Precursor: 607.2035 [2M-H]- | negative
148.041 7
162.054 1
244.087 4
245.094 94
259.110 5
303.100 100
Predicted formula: C15H16N2O5. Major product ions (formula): 303.100 C15H15N2O5-, 259.110 C14H15N2O3-, 245.094 C13H13N2O3-, 148.041 C8H6NO2-. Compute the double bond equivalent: 9. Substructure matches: carboxylic acid; amide; benzene ring. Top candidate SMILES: c1(OCC(=O)O)ccc(NC(=O)c2oc(C)nc2C)c(C)c1. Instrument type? Bruker timsTOF Pro 2. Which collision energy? 20/40/60 eV combined. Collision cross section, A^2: 227.2.
